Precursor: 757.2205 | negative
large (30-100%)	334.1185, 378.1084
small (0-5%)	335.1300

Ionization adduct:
[2M-H]-
State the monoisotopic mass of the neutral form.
379.1144
Formula:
C18H16F3N3O3
What's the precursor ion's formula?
C36H31F6N6O6-
MS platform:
Bruker timsTOF Pro 2
Collision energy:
20/40/60 eV combined
Collision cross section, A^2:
273.6
